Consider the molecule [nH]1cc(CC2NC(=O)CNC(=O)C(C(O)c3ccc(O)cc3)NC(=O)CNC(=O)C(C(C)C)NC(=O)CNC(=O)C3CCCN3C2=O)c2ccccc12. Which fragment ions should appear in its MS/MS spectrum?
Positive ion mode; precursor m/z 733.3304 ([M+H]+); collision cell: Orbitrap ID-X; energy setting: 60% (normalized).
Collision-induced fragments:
strong (>30%): 70.0649 [C4H8N+] 155.0816
medium (5-30%): 72.0805 [C4H10N+] 107.0491 [C7H7O+] 127.0865 129.1022 130.0651 [C9H8N+] 132.0808 [C9H10N+] 134.0601 159.0919 [C10H11N2+] 162.0552 202.0504 211.1238 219.0775
weak (<5%): 106.0650 136.0759 [C8H10NO+] 170.0605 171.0921 181.0768 242.0933
